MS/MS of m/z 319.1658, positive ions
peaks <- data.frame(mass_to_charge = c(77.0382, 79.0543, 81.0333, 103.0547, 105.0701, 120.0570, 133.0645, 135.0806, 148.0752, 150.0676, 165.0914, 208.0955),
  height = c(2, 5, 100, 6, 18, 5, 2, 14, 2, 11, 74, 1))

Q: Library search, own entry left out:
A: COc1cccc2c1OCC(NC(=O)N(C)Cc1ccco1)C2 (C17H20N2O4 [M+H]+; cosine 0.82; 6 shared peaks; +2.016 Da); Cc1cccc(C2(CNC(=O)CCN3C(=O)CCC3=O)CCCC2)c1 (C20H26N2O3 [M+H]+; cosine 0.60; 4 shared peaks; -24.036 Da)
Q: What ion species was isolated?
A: [M+H]+
Q: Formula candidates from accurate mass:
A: C17H28ClFS (+0.3 ppm), C17H22N2O4 (+1.8 ppm), C13H26F3O3P (+4.3 ppm), C12H23ClN6O2 (+4.5 ppm), C15H21F3N2O2 (+9.5 ppm); 33 CHNOPSFCl formulas within 10 ppm
Q: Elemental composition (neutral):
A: C17H22N2O4
Q: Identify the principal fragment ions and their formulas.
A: 165.0914 C10H13O2+, 150.0676 C9H10O2+, 135.0806 C9H11O+, 120.0570 C8H8O+, 105.0701 C8H9+, 103.0547 C8H7+, 81.0333 C5H5O+, 79.0543 C6H7+
Q: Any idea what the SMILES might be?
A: COc1ccc(CCNC(=O)N(C)Cc2ccco2)c(OC)c1
Q: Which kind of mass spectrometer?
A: Bruker timsTOF Pro 2
Q: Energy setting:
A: 40 eV
Q: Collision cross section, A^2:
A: 172.3
